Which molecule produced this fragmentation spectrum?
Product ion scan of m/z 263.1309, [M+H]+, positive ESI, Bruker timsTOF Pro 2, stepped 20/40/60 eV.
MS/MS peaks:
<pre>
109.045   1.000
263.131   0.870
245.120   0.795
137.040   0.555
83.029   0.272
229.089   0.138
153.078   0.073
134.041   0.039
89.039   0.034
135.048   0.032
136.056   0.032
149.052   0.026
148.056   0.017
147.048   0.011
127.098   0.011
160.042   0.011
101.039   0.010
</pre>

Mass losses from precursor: H2O (water) to 245.120
What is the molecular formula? C13H15FN4O
Any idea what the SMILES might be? Cc1ccc(F)cc1C(=O)Nc1nnc(C(C)C)[nH]1
